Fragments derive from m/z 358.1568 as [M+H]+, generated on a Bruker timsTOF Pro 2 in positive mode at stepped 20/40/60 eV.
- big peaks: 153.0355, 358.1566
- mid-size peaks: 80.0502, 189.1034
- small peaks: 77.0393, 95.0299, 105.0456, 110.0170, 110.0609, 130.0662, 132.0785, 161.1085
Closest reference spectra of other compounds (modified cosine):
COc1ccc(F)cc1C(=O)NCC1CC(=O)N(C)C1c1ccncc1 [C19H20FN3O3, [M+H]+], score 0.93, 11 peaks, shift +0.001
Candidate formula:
C19H20FN3O3
Q: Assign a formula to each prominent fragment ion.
153.0355 C8H6FO2+; 95.0299 C6H4F+
Calculate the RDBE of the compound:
11
Annotated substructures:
amide; lactam; methoxy; benzene ring; pyridine; aryl fluoride
What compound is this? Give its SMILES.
COc1ccc(C(=O)NCC2CC(=O)N(C)C2c2ccncc2)c(F)c1
